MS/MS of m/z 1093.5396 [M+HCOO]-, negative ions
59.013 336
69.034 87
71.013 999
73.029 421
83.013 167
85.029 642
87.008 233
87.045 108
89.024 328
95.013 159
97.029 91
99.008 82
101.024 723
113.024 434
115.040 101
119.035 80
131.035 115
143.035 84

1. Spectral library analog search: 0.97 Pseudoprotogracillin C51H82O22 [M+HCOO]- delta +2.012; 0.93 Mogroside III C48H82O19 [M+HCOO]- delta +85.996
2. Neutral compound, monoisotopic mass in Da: 1048.5454
3. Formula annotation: C51H84O22
4. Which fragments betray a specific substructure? 113.024 = hexuronic-acid or hexose ring fragment; 59.013 = acetate or sugar cross-ring ion
5. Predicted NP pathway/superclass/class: Terpenoids; Steroids; Furostane steroids
6. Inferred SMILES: CC(CCC1(O)OC2CC3C4CC=C5CC(OC6OC(CO)C(OC7OC(C)C(O)C(O)C7O)C(O)C6OC6OC(C)C(O)C(O)C6O)CCC5(C)C4CCC3(C)C2C1C)COC1OC(CO)C(O)C(O)C1O
7. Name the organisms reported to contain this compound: Tribulus terrestris, Trigonella foenum-graecum and others
8. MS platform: Orbitrap ID-X
9. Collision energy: stepped or merged NCE 15/20/60
